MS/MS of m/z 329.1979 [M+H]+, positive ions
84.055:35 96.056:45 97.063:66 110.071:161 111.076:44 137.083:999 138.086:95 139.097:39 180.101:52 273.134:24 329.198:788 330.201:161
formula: C18H24N4O2
precursor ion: C18H25N4O2+
smiles: CCC(C)c1ccccc1OCC(=O)N1CCn2c(C)nnc2C1
name: 2-[2-(butan-2-yl)phenoxy]-1-{3-methyl-5H,6H,7H,8H-[1,2,4]triazolo[4,3-a]pyrazin-7-yl}ethan-1-one
instrument: Bruker timsTOF Pro 2
collision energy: 20/40/60 eV combined
ccs: 175.9
